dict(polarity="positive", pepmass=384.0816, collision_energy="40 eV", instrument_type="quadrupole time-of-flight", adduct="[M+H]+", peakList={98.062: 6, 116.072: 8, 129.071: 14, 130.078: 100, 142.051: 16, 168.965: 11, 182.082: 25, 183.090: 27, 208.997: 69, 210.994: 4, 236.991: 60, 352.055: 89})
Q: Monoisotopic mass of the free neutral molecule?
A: 383.0732
Q: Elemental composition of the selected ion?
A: C17H23BrNO4+
Q: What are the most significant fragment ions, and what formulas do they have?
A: 352.055 C16H19BrNO3+, 236.991 C11H10BrO+, 208.997 C10H10Br+
Q: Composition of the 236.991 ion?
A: C11H10BrO+
Q: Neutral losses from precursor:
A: CH4O (methanol) to 352.055
Q: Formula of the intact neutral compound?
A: C17H22BrNO4
Q: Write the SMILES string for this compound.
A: COCCC(Cc1cccc(Br)c1)C(=O)N1CCC(C(=O)O)C1
Q: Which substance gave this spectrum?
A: 1-{2-[(3-bromophenyl)methyl]-4-methoxybutanoyl}pyrrolidine-3-carboxylic acid
